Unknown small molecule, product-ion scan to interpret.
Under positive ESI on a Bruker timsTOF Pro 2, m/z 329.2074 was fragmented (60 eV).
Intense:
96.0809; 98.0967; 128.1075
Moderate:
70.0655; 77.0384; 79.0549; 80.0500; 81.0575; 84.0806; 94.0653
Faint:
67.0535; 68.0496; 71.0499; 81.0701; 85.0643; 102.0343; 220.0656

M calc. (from [M+H]+): 329.2074 - 1.0073 = 328.2001 Da
26 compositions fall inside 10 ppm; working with C16H28N2O5 (+0.9 ppm; RDBE 4).
Subformula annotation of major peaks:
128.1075 C7H14NO+, loss of C9H15NO4
98.0967 C6H12N+, loss of C10H17NO5
96.0809 C6H10N+, loss of C10H19NO5
84.0806 C5H10N+, loss of C11H19NO5; tetrahydropyridinium (piperidine type)
81.0575 C5H7N+, loss of C11H22NO5
The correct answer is 1-{2-[4-(2-hydroxyethoxy)piperidin-1-yl]-2-oxoethyl}-3-methoxyazepan-2-one, C16H28N2O5, SMILES COC1CCCCN(CC(=O)N2CCC(OCCO)CC2)C1=O.
Exact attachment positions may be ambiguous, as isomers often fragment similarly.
